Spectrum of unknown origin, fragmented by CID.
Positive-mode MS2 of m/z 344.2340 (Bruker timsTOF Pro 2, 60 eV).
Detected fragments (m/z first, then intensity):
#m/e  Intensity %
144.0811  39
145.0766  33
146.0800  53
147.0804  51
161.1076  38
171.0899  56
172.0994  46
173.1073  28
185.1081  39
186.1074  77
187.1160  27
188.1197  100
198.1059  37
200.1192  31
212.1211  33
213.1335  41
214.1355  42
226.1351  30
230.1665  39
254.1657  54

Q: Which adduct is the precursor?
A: [M+H]+
Q: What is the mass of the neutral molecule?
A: 343.2260
Q: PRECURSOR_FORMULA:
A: C20H30N3O2+
Q: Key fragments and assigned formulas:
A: 254.1657 C16H20N3+, 214.1355 C13H16N3+, 188.1197 C11H14N3+, 185.1081 C12H13N2+, 172.0994 C11H12N2+
Q: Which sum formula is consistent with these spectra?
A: C20H29N3O2
Q: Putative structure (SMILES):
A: O=C(CC1CCCO1)Nc1c(N2CCCC2)cccc1N1CCCC1
